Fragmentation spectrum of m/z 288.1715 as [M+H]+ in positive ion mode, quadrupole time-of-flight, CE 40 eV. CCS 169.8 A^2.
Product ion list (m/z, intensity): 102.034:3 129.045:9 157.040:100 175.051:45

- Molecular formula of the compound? C16H21N3O2
- What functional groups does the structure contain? amide, alcohol, benzene ring, imidazole
- Give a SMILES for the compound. CC1CCCN(C(=O)c2cccc3[nH]c(CO)nc23)CC1
